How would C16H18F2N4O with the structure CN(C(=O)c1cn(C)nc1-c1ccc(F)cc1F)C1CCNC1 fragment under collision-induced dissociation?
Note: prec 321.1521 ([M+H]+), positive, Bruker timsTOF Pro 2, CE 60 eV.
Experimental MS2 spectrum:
125.021: 13, 125.039: 6, 139.036: 4, 145.045: 14, 151.036: 4, 152.032: 54, 164.031: 6 C9H4F2N+, 164.044: 28, 166.010: 6, 178.035: 7 C9H4F2N2+, 180.026: 34, 221.053: 100 C11H7F2N2O+
